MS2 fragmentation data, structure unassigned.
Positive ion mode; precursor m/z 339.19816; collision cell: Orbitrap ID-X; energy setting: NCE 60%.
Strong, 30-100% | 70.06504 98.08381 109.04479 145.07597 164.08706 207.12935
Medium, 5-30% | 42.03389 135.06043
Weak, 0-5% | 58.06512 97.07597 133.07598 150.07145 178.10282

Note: [M+H]+ assumed; M = 339.19816 - 1.0073 = 338.1909 Da.
14 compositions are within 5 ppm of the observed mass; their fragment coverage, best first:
C20H23FN4 +0.6 ppm, 100%
C17H24F2N4O -2.8 ppm, 100%
C19H28ClFN2 -4.8 ppm, 100%
C10H21F3N10 +1.8 ppm, 64%
C11H26N6O6 -1.5 ppm, 34%
Result: C20H23FN4 (+0.6 ppm, RDBE 11). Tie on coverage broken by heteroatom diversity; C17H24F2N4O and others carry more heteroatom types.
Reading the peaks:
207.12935 C12H16FN2+, loss of C8H8N2
164.08706 C10H11FN+, loss of C10H13N3
145.07597 C9H9N2+, loss of C11H15FN2
109.04479 C7H6F+, loss of C13H18N4; fluorobenzyl
98.08381 C5H10N2+, loss of C15H14FN2
70.06504 C4H8N+, loss of C16H16FN3
42.03389 C2H4N+, loss of C18H20FN3
Product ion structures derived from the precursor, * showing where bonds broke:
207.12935 *CN1CCN(Cc2cccc(F)c2)CC1
145.07597 *Cc1nc2ccccc2n1C
109.04479 *Cc1cccc(F)c1
Identified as Cn1c(CN2CCN(Cc3cccc(F)c3)CC2)nc2ccccc21 (molecular formula C20H23FN4).
